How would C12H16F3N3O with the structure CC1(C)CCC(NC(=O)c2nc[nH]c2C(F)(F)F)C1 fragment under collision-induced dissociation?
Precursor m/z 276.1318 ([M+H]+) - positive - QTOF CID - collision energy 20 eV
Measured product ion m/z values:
97.1016 7 C7H13+
160.0322 3 C5H4F2N3O+
163.0119 36 C5H2F3N2O+
180.0386 100 C5H5F3N3O+
276.1323 38 C12H17F3N3O+
Ion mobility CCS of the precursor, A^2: 157.9
